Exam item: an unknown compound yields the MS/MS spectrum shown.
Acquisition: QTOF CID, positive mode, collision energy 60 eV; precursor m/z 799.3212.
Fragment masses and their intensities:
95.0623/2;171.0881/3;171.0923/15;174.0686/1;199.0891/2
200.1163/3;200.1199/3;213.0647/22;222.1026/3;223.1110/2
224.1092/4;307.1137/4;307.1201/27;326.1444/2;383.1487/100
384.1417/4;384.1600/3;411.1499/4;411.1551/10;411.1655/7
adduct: [2M+Na]+
formula: C21H20N6O2
groups: amide; benzene ring; pyrazole
smiles: CN(Cc1cnn(Cc2ccccc2)c1)C(=O)Cn1nnc2ccccc2c1=O
